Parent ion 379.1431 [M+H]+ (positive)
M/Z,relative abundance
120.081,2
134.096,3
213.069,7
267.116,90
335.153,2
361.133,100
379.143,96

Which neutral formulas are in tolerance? C17H22N4O4S (-0.9 ppm), C18H15FN8O (+1.4 ppm), C9H24ClFN8O3S (-1.7 ppm), C10H28ClN6O3PS (-3.0 ppm); 65 CHNOPSFCl formulas within 5 ppm. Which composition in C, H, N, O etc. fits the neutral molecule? C17H22N4O4S. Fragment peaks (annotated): 361.133 C17H21N4O3S+, 267.116 C13H19N2O2S+, 213.069 C9H13N2O2S+. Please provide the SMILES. c1nn(C2CCCN(S(=O)(=O)c3cccc(N(C)C)c3)C2)cc1C(=O)O. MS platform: Orbitrap ID-X. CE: 15% (normalized).
